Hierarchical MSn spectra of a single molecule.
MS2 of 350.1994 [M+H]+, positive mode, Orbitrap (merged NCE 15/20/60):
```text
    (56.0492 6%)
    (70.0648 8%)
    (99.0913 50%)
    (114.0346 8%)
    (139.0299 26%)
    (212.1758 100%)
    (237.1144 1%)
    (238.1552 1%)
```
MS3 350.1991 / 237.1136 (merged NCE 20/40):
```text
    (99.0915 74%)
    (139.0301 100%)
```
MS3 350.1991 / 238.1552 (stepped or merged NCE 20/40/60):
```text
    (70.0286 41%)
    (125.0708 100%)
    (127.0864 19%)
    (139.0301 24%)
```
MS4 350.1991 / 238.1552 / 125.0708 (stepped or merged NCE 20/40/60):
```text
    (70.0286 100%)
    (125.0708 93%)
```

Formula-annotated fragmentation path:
C17H25FN5O2+, minus C5H5FN2 gives C12H20N3O2+, minus C6H11NO gives C6H9N2O+
formula: C17H24FN5O2
smiles: O=C(CN1CCN(C(=O)Nc2ccc(F)cn2)CC1)N1CCCCC1
